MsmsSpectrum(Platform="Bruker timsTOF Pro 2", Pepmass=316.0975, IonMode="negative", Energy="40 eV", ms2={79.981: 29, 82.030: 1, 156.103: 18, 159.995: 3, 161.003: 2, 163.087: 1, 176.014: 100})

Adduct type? [M-H]-
Monoisotopic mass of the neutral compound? 317.1045
Candidate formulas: C12H19N3O5S (+0.7 ppm), C11H17FN5O3P (-1.7 ppm), C10H16FN7O2S (-7.1 ppm), C12H19F4NO2S (-7.8 ppm); 57 CHNOPSFCl formulas within 10 ppm
Deduce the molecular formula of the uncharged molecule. C12H19N3O5S
Elucidated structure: Cc1onc(N)c1S(=O)(=O)NC1CCCCCC1C(=O)O
What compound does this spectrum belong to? rac-(1R,2S)-2-(3-amino-5-methyl-1,2-oxazole-4-sulfonamido)cycloheptane-1-carboxylic acid
